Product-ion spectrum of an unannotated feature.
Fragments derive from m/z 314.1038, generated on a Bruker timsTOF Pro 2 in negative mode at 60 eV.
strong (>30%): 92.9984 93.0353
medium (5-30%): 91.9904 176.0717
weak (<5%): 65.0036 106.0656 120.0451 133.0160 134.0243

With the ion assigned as [M-H]-, the free molecule has mass 314.1038 + 1.0073 = 315.1111.
Note: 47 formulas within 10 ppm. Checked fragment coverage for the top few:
C10H17N7O3S -0.9 ppm, 100%
C17H17NO5 +1.3 ppm, 100%
C14H18FNO6 -2.3 ppm, 100%
Parsimony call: C17H17NO5 (+1.3 ppm, RDBE 10) beats C10H17N7O3S, which covers the fragments equally but needs more heteroatom kinds.
Fragments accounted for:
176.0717 C10H10NO2-, loss of C7H6O3
120.0451 C7H6NO-, loss of C10H10O4
93.0353 C6H5O-, loss of C11H11NO4
92.9984 C5HO2-, loss of C12H15NO3
91.9904 C5O2-, loss of C12H16NO3
65.0036 C4HO-, loss of C13H15NO4
Answer: C17H17NO5, O=C(O)C1CCCCN1C(=O)c1ccc(Oc2ccccc2)o1
